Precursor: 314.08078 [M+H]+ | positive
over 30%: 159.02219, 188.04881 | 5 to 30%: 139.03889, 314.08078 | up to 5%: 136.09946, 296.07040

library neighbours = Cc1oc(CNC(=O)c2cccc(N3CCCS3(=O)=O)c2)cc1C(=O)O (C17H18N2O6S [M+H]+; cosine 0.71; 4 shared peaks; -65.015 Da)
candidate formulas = C11H21FNO2PS2 (-0.1 ppm), C12H15N3O5S (+0.8 ppm), C10H17F2N3O2S2 (+1.5 ppm), C11H13FN5O3P (-1.6 ppm), C13H17ClN3O2P (-3.8 ppm); 30 CHNOPSFCl formulas within 5 ppm
formula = C12H15N3O5S
smiles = Cc1n[nH]c(C)c1S(=O)(=O)NCc1cc(C(=O)O)c(C)o1
instrument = Orbitrap ID-X
collision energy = 15% (normalized)
